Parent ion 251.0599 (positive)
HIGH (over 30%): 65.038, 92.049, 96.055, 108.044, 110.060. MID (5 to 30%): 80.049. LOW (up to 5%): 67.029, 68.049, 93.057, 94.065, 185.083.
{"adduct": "[M+H]+", "neutral_mass": "250.0524", "candidate_formulas": "C8H4F2N8 (-0.3 ppm), C10H10N4O2S (+0.7 ppm), C5H13F2N2O5P (-1.6 ppm), C6H13ClF2N2O4 (-2.3 ppm), C8H12FN2O4P (+3.0 ppm); 13 CHNOPSFCl formulas within 5 ppm", "formula": "C10H10N4O2S", "fragments": "96.055 C4H6N3+; 94.065 C6H8N+; 92.049 C6H6N+", "rdbe": "8", "class": "Benzenoids > Benzene and substituted derivatives > Benzenesulfonamides", "groups": "aniline nitrogen; sulfonamide; benzene ring; pyrimidine", "name": "sulfadiazine", "smiles": "Nc1ccc(S(=O)(=O)Nc2ncccn2)cc1", "instrument": "Orbitrap ID-X", "collision_energy": "60% (normalized)"}
